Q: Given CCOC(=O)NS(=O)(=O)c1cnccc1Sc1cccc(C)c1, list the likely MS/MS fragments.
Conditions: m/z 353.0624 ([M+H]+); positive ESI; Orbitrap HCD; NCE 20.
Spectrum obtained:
353.0622:100 (C15H17N2O4S2+),307.0206:62 (C13H11N2O3S2+),144.0681:13,281.0416:9 (C12H13N2O2S2+)
